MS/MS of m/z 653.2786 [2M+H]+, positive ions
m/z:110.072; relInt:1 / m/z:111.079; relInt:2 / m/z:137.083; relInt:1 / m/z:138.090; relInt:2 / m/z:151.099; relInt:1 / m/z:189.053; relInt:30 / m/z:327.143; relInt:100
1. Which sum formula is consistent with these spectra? C15H17F3N4O
2. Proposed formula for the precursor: C30H35F6N8O2+
3. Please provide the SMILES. Cc1nnc2n1CCN(Cc1ccc(OCC(F)(F)F)cc1)C2
4. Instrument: Bruker timsTOF Pro 2
5. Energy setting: 60 eV
6. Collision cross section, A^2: 251.8
